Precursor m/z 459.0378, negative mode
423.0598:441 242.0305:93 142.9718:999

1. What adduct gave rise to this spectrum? [M+Cl]-
2. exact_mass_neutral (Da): 424.0682
3. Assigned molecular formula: C19H21ClN2O3S2
4. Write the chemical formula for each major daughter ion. 423.0598 C19H20ClN2O3S2-
5. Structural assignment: c1(SC(C)C(=O)Nc2ccc(S(=O)(=O)N3CCCC3)cc2)ccc(Cl)cc1
6. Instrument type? Orbitrap ID-X
7. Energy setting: stepped or merged NCE 20/60
